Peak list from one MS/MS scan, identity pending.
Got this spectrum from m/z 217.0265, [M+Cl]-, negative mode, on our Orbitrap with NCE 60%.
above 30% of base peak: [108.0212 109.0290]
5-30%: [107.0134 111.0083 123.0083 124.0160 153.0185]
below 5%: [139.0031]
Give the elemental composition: C9H10O4
Enter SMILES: C(=O)(OCC)c1ccc(O)c(O)c1
Which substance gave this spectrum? Ethyl 3,4-dihydroxybenzoate
